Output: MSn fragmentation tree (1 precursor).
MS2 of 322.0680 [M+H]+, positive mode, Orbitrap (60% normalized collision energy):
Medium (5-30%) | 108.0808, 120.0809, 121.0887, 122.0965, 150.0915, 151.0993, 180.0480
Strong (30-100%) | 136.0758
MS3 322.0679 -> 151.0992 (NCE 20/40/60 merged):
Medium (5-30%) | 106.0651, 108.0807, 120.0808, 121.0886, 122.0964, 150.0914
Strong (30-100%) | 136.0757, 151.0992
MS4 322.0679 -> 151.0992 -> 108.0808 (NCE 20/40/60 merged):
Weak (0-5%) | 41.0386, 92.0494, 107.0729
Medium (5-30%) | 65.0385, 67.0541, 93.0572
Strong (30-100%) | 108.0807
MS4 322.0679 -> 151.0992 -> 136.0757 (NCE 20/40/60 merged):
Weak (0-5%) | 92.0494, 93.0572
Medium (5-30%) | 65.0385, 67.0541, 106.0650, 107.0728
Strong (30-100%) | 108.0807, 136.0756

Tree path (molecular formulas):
C14H16N3O2S2+ -(C5H3N2OS2)-> C9H13NO+ -(C2H3O)-> C7H10N+
C14H16N3O2S2+ -(C5H3N2OS2)-> C9H13NO+ -(CH3)-> C8H10NO+
From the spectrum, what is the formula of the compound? C14H15N3O2S2
SMILES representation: c1([S+]([O-])Cc2ncc(C)c(OC)c2C)nc2sccc2[nH]1
